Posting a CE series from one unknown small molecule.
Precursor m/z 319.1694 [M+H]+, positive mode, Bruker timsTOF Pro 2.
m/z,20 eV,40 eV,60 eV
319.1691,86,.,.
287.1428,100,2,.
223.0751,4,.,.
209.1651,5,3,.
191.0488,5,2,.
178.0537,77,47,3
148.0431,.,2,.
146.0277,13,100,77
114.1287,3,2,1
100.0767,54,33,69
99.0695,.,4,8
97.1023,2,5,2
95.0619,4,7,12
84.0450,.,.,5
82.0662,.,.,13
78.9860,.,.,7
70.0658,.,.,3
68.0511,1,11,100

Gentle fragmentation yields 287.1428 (C13H23N2O3S+) as the main ion, while stronger fragmentation makes 68.0511 (C4H6N+) the main ion.
Q: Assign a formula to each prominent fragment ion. 287.1428 C13H23N2O3S+, 178.0537 C6H12NO3S+, 146.0277 C5H8NO2S+, 100.0767 C5H10NO+, 95.0619 C5H7N2+, 82.0662 C5H8N+, 68.0511 C4H6N+. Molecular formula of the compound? C14H26N2O4S. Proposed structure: C1(CNC(=O)C2CC(OC)CN2S(C)(=O)=O)CCC(C)C1.
